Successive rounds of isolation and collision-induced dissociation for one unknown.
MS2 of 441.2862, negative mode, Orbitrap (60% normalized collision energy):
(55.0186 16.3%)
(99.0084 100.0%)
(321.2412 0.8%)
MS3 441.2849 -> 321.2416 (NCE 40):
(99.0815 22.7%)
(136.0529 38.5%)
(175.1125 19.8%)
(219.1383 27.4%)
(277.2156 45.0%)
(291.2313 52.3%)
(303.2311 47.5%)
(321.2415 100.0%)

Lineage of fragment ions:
C24H41O7- -(C4H8O4)-> C20H33O3-
adduct: [M-H]-
formula: C24H42O7
smiles: CC(CCOC(=O)CCC(=O)O)CCC1(C)C(C)CCC2(C)C1CC(O)C(O)C2(C)O
